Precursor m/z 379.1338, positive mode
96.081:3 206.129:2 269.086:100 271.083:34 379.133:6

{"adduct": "[M+H]+", "neutral_mass": "378.1259", "candidate_formulas": "C18H20ClFN4O2 (+1.7 ppm), C15H23F5O3S (-6.0 ppm), C13H23ClN6O3S (+6.4 ppm); 131 CHNOPSFCl formulas within 10 ppm", "formula": "C18H20ClFN4O2", "smiles": "O=C(CN1CCCCC1c1noc(C2CC2)n1)Nc1cc(Cl)ccc1F", "instrument": "Bruker timsTOF Pro 2", "collision_energy": "20 eV", "ccs": "188.2"}
